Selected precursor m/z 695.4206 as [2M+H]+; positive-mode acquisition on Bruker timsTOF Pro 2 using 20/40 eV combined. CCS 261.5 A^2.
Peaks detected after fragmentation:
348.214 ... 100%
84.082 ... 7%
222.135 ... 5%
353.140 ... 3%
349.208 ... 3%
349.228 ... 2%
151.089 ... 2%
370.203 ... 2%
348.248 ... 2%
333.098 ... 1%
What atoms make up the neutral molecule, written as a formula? C16H25N7O2. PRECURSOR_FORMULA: C32H51N14O4+. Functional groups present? amide; secondary amine; piperidine. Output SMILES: CC(C)(C)c1noc(C(C)NC(=O)c2cn(C3CCNCC3)nn2)n1.
